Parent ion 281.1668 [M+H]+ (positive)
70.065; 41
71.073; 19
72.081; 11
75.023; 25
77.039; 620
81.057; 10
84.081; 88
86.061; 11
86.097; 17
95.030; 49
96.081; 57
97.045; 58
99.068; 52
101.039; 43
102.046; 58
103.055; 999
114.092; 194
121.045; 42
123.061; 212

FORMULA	C15H21FN2O2
FRAGMENTS	123.061 C8H8F+, 114.092 C6H12NO+, 103.055 C8H7+, 84.081 C5H10N+, 77.039 C6H5+
SMILES	CC1CN(CC(=O)NC(C)c2ccc(F)cc2)CCO1
NAME	N-[1-(4-fluorophenyl)ethyl]-2-(2-methylmorpholin-4-yl)acetamide
INSTRUMENT	Bruker timsTOF Pro 2
COLLISION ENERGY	60 eV
CCS	169.5
